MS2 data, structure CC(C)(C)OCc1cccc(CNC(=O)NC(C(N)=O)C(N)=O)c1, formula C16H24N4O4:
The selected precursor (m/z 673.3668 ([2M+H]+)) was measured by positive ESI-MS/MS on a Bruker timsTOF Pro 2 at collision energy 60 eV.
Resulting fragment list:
m/e|intensity|assignment
73.0406|33.5|C2H5N2O+
118.0617|100.0|C3H8N3O2+
121.0652|11.0|C8H9O+
146.0607|31.3|C9H8NO+
175.0872|26.7|
218.0933|12.6|C11H12N3O2+
246.0879|38.6|C12H12N3O3+
264.0985|10.6|C12H14N3O4+
